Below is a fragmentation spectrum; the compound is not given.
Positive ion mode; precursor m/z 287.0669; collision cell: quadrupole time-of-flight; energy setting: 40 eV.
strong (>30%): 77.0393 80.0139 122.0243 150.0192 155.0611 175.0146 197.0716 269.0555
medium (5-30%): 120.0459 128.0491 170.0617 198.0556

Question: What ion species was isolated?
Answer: [M+H]+
Question: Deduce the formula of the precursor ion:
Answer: C14H11N2O5+
Question: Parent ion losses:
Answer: H2O (water) to 269.0555
Question: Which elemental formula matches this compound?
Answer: C14H10N2O5
Question: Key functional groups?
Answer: carboxylic acid; benzene ring; furan; pyrimidine
Question: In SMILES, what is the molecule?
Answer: Cc1oc2[nH]c(=O)n(-c3ccccc3)c(=O)c2c1C(=O)O
Question: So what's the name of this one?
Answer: 6-methyl-2,4-dioxo-3-phenyl-1H,2H,3H,4H-furo[2,3-d]pyrimidine-5-carboxylic acid
